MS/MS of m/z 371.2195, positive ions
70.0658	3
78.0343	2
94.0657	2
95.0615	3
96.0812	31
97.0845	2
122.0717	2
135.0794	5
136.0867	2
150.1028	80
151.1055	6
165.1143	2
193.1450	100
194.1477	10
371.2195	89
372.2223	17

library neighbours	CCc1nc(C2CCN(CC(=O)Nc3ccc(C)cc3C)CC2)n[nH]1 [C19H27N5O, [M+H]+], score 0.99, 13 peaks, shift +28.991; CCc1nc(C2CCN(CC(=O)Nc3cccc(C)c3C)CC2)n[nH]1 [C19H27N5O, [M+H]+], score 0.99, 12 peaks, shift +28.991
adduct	[M+H]+
formula	C19H26N6O2
smiles	CCc1nc(C2CCN(CC(=O)Nc3ccc(NC(C)=O)cc3)CC2)n[nH]1
instrument	Bruker timsTOF Pro 2
collision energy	20/40/60 eV combined
ccs	199.7
